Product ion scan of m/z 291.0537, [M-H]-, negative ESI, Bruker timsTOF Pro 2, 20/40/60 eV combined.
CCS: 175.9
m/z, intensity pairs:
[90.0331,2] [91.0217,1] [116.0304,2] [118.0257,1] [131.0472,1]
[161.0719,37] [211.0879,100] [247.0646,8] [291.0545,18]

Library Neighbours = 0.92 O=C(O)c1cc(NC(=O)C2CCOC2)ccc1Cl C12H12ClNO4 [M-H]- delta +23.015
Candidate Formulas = C11H17Cl2F3O (+0.4 ppm), C14H13ClN2O3 (-1.7 ppm), C13H5FN8 (-3.9 ppm); 57 CHNOPSFCl formulas within 10 ppm
Formula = C14H13ClN2O3
Precursor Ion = C14H12ClN2O3-
Fragments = 247.0646 C13H12ClN2O-, 211.0879 C13H11N2O-
Smiles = Cc1ccc(C(=O)Nc2ccc(Cl)c(C(=O)O)c2)n1C
